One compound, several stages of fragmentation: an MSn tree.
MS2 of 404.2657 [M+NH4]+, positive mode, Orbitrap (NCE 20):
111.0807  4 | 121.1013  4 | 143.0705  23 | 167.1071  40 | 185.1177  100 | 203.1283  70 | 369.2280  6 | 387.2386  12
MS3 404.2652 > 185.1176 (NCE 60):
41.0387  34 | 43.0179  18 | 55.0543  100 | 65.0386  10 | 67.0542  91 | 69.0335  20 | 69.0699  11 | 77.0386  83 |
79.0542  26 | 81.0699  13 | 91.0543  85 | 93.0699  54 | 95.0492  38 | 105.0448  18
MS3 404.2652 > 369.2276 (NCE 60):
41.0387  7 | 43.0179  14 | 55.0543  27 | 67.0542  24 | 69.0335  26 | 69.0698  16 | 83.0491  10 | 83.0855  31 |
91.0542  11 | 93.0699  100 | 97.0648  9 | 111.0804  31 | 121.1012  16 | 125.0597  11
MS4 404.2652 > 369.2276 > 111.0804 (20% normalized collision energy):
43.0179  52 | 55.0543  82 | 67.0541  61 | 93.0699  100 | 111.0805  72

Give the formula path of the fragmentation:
C20H38NO7+ -(C10H21NO4)-> C10H17O3+
C20H38NO7+ -(H5NO)-> C20H33O6+ -(C13H22O5)-> C7H11O+
{"formula": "C20H34O7", "class": "Organic acids and derivatives > Carboxylic acids and derivatives > Dicarboxylic acids and derivatives", "smiles": "C1(CC(C)O)CCC(C(C)C(=O)OC(C)CC2CCC(C(C)C(=O)O)O2)O1"}
